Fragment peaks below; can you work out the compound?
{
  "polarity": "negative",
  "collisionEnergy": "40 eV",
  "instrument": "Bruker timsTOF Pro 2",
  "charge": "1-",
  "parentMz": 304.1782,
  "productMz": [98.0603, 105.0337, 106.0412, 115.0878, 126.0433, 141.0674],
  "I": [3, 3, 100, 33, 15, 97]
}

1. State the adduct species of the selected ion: [M-H]-
2. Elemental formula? C15H23N5O2
3. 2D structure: C(C)(NC(=O)Nc1cc(C#N)cn1C(C)(C)C)C(=O)NCC
